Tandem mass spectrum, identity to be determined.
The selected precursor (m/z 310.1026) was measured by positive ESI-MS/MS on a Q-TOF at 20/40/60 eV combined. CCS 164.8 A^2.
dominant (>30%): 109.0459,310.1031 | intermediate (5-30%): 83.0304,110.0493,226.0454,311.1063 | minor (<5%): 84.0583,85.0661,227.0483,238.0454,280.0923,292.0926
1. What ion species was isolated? [M+H]+
2. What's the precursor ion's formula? C14H17FN3O2S+
3. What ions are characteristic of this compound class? 109.0459 = fluorobenzyl
4. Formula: C14H16FN3O2S
5. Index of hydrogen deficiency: 8
6. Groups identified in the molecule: thioether; benzene ring; aryl fluoride
7. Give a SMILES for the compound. O=c1[nH]nc(SCc2ccccc2F)n1CC1CCCO1
